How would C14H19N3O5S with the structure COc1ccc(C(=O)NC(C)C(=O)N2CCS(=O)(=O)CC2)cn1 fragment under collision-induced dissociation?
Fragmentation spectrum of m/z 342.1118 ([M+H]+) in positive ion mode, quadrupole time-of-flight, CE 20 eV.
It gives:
136.0399:26[C7H6NO2+] 179.0821:59[C9H11N2O2+] 207.0769:26[C10H11N2O3+] 342.1120:100[C14H20N3O5S+]
